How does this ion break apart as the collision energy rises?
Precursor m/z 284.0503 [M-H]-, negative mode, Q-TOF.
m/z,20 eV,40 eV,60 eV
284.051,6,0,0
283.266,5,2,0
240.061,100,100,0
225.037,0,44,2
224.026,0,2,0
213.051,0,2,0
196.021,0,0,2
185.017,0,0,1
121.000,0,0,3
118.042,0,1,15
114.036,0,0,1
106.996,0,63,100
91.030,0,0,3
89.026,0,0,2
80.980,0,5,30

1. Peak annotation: 240.061 C13H10N3S-
2. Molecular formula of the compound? C14H11N3O2S
3. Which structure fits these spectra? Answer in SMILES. Cn1nccc1C=Cc1nc2ccc(C(=O)O)cc2s1
